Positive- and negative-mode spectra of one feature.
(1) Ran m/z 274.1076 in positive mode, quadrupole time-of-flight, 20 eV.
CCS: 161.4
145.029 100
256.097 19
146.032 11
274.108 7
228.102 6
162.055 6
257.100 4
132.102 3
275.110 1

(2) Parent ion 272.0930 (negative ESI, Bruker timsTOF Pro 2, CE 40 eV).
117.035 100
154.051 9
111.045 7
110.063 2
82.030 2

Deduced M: 273.1003 from 274.1076 as [M+H]+, 273.1003 from 272.0930 as [M-H]-.
- Which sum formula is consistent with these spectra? C15H15NO4
- Major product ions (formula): from the [M-H]- precursor, 154.051 C7H8NO3-; 117.035 C8H5O-; 111.045 C6H7O2-
- Suggested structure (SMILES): O=C(NC1CCC(C(=O)O)C1)c1cc2ccccc2o1
